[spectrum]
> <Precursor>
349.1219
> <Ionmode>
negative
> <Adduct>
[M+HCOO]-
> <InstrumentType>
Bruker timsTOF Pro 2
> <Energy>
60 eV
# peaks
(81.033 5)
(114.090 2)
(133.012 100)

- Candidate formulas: C11H21ClN6S (0.0 ppm), C13H18F2N2O4 (+0.8 ppm), C9H17FN8OS (+2.3 ppm), C16H20N2O2S (-2.8 ppm), C10H19F3N2O5 (-3.0 ppm); 43 CHNOPSFCl formulas within 10 ppm
- Which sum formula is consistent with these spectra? C16H20N2O2S
- Fragment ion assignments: 133.012 C8H5S-; 81.033 C5H5O-
- SMILES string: O=C(NCc1cc2ccccc2s1)NCC1CCCC1O
